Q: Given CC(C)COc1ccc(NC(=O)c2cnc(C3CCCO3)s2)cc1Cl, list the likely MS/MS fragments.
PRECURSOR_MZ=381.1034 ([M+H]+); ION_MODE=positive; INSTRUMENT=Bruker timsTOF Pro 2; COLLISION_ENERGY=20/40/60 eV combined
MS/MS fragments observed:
(86.0061, 61); (98.0064, 75); (112.0222, 44); (123.0141, 278); (126.0374, 62); (136.0219, 220); (137.0295, 196); (138.0375, 387); (152.0169, 44); (307.0306, 141); (325.0408, 45); (351.0926, 46); (363.0932, 142); (381.1044, 999)
